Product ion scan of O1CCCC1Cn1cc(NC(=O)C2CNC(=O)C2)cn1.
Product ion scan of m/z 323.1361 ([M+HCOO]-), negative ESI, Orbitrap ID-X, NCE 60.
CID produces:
strong (>30%): 248.105 [C12H14N3O3-] 220.110 [C11H14N3O2-] 44.998 41.998 [CNO-]
medium (5-30%): 247.097 110.025 [C5H4NO2-] 108.021 [C4H2N3O-] 98.025 [C4H4NO2-] 82.030 [C4H4NO-] 70.030 [C3H4NO-]
weak (<5%): 277.132 [C13H17N4O3-] 192.066 164.047 [C7H6N3O2-] 163.039 [C7H5N3O2-] 135.044 134.036 [C6H4N3O-] 81.033 [C3H3N3-]
